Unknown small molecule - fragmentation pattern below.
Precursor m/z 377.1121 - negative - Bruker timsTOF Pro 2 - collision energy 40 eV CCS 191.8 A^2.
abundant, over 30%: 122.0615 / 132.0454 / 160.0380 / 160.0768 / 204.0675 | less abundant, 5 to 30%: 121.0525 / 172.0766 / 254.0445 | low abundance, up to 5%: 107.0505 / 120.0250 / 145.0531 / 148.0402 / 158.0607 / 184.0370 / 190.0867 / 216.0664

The [M-H]- assignment implies a neutral mass of 377.1121 + 1.0073 = 378.1194 Da.
Of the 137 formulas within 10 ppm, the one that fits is C19H17F3N2O3 (+0.7 ppm, RDBE 11).
Given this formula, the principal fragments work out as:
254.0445 C12H7F3NO2-, loss of C7H9NO
204.0675 C11H10NO3-, loss of C8H6F3N
172.0766 C11H10NO-, loss of C8H6F3NO2
160.0768 C10H10NO-, loss of C9H6F3NO2
160.0380 C7H5F3N-, loss of C12H11NO3
132.0454 C8H6NO-, loss of C11H10F3NO2
122.0615 C7H8NO-, loss of C12H8F3NO2
Structure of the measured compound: N-(2-hydroxy-4-methylphenyl)-5-oxo-1-[3-(trifluoromethyl)phenyl]pyrrolidine-3-carboxamide, C19H17F3N2O3, Cc1ccc(NC(=O)C2CC(=O)N(c3cccc(C(F)(F)F)c3)C2)c(O)c1.
